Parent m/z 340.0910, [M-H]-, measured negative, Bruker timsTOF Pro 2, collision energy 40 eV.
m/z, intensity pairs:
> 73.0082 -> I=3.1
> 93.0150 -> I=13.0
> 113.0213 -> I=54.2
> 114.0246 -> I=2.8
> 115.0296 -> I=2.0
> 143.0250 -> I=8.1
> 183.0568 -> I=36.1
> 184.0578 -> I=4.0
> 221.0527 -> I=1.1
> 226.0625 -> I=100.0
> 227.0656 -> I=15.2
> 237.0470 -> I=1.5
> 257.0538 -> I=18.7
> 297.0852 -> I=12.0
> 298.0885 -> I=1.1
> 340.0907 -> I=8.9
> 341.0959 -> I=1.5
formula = C18H13F2N3O2
smiles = c1(-c2cccc(NC(=O)c3ccc(F)c(F)c3)c2)nc(C)cc(=O)[nH]1
name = 3,4-difluoro-N-[3-(4-methyl-6-oxo-1,6-dihydropyrimidin-2-yl)phenyl]benzamide
